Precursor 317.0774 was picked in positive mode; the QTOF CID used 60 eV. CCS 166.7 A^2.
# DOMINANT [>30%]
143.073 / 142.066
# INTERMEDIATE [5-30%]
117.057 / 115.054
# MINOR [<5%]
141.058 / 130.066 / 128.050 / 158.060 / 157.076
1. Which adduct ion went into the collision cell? [M+H]+
2. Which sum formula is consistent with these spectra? C13H14F2N2O3S
3. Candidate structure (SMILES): Cc1ccc(S(=O)(=O)NCC(F)(F)CO)c2cccnc12
